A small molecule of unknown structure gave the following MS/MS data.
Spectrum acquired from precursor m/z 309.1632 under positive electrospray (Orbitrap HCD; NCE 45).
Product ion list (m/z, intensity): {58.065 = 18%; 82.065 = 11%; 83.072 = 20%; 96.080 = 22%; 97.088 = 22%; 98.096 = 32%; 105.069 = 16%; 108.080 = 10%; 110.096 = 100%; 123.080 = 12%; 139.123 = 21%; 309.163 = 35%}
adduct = [M+H]+
fragments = 110.096 C7H12N+, 98.096 C6H12N+, 96.080 C6H10N+
formula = C16H24N2O2S
rdbe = 6
groups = tertiary amine, sulfonamide, benzene ring, piperidine, pyrrolidine
smiles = Cc1ccc(S(=O)(=O)N2CC3CCN(C)CC3C2)c(C)c1
